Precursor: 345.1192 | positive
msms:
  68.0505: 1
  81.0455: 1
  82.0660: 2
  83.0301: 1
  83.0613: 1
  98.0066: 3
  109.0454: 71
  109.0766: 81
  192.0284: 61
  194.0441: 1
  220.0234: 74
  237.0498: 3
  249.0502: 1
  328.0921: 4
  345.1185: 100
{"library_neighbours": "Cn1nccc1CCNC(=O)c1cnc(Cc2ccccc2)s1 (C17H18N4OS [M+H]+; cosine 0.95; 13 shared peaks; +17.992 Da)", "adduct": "[M+H]+", "neutral_mass": "344.1107", "formula": "C17H17FN4OS", "fragments": "220.0234 C11H7FNOS+; 109.0766 C6H9N2+; 109.0454 C7H6F+", "diagnostic_ions": "109.0454 = fluorobenzyl", "smiles": "Cn1nccc1CCNC(=O)c1cnc(Cc2ccccc2F)s1", "name": "2-[(2-fluorophenyl)methyl]-N-[2-(1-methyl-1H-pyrazol-5-yl)ethyl]-1,3-thiazole-5-carboxamide", "instrument": "Bruker timsTOF Pro 2", "collision_energy": "stepped 20/40/60 eV"}
